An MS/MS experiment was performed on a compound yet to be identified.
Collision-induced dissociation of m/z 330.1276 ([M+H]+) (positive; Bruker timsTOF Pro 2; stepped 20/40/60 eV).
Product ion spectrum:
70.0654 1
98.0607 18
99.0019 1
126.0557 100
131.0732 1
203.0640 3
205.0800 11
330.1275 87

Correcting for [M+H]+, the parent compound comes out at 330.1276 - 1.0073 = 329.1203 Da.
Candidates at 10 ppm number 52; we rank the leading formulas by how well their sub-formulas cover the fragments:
C17H19N3O2S +1.6 ppm, 100%
C12H20ClN7S +4.2 ppm, 100%
C14H17F2N3O4 +4.9 ppm, 100%
Fragment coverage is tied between C17H19N3O2S and C12H20ClN7S; the assignment is C17H19N3O2S (+1.6 ppm, RDBE 10).
Product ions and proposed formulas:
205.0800 C11H13N2S+, loss of C6H7NO2
126.0557 C6H8NO2+, loss of C11H12N2S
98.0607 C5H8NO+, loss of C12H12N2OS
Solution: 1-(2-{[1-(3,5-dimethylphenyl)-1H-imidazol-2-yl]sulfanyl}ethyl)pyrrolidine-2,5-dione (C17H19N3O2S), SMILES Cc1cc(C)cc(-n2ccnc2SCCN2C(=O)CCC2=O)c1.
